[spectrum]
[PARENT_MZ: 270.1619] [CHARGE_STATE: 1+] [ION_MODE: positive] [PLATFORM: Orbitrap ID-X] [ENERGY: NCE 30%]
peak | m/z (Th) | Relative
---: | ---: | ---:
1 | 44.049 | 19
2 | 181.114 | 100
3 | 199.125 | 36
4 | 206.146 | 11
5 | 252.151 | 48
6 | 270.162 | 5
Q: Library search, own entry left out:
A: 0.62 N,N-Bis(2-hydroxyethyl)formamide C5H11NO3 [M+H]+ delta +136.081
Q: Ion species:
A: [M+H-H2O]+
Q: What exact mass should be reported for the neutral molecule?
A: 287.1653
Q: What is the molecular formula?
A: C11H22BN3O5
Q: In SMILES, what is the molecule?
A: CC(N)C(=O)N1CC(CCCB(O)O)C(N)(C(=O)O)C1
Q: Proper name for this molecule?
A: Numidargistat
